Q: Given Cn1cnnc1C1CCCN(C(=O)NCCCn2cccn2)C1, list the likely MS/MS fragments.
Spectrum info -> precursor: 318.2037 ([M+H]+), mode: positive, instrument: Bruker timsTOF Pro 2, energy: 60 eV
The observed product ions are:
ms2 = [(81.045, 0.10), (96.056, 0.05), (97.064, 0.19), (108.059, 0.02), (109.077, 0.17), (110.072, 0.14), (122.072, 0.05), (123.079, 0.03), (134.072, 0.03), (136.087, 0.05), (137.094, 0.02), (138.103, 1.00), (150.103, 0.07), (167.129, 0.02), (193.109, 0.04)]
CCS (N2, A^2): 171.5
